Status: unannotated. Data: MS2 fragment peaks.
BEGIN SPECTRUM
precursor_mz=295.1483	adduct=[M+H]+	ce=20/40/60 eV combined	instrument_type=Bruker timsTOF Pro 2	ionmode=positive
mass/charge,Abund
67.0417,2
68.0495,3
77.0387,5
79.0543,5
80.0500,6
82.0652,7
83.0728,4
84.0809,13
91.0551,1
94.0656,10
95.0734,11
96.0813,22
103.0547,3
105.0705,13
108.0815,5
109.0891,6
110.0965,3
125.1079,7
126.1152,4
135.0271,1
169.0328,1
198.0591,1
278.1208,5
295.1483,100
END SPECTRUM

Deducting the [M+H]+ adduct from the precursor gives 295.1483 - 1.0073 = 294.1410 Da.
formula_candidates=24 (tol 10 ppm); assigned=C15H22N2O2S; error=+2.8 ppm; rdbe=6
Given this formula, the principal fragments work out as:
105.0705 C8H9+, loss of C7H14N2O2S
96.0813 C6H10N+, loss of C9H13NO2S
95.0734 C6H9N+, loss of C9H14NO2S
94.0656 C6H8N+, loss of C9H15NO2S
84.0809 C5H10N+, loss of C10H13NO2S; tetrahydropyridinium (piperidine type)
Explained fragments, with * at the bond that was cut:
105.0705 *c1ccccc1CC
96.0813 *CCC1CNCC1*
95.0734 *CCC1CNCC1*
94.0656 *CCC1CNCC1*
Spectrum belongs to (4aS,7aS)-1-(2-ethylbenzenesulfonyl)-octahydro-1H-pyrrolo[3,4-b]pyridine (C15H22N2O2S); structure given as CCc1ccccc1S(=O)(=O)N1CCCC2CNCC21.
